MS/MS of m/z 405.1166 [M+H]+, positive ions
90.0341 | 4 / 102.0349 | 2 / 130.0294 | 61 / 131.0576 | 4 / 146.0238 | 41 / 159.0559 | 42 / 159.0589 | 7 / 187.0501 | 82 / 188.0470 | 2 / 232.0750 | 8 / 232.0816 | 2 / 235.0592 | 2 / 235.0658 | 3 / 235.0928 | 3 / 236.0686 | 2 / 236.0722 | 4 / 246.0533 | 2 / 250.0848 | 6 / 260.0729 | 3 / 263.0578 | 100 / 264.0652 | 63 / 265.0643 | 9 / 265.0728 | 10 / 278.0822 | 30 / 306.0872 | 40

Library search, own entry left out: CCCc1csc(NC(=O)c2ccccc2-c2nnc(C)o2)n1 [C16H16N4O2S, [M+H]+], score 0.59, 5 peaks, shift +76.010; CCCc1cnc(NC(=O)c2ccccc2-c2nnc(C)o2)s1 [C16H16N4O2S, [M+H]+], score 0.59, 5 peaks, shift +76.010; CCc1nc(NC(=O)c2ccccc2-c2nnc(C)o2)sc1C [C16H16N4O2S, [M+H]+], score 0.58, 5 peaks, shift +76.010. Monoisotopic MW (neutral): 404.1096. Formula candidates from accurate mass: C12H23F2N4O5PS (-0.4 ppm), C19H15F3N4O3 (-0.7 ppm), C15H27Cl2FN2O3S (-2.5 ppm), C13H21Cl2F3N6O (-3.2 ppm), C10H22F5N4O3PS (+5.7 ppm); 202 CHNOPSFCl formulas within 10 ppm. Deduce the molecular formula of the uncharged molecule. C19H15F3N4O3. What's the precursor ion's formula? C19H16F3N4O3+. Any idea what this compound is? 3-methyl-4-oxo-N-{2-[(2,2,2-trifluoroethyl)carbamoyl]phenyl}-3,4-dihydrophthalazine-1-carboxamide. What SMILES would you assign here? Cn1nc(C(=O)Nc2ccccc2C(=O)NCC(F)(F)F)c2ccccc2c1=O. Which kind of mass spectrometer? Bruker timsTOF Pro 2. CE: 40 eV. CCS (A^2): 191.8.
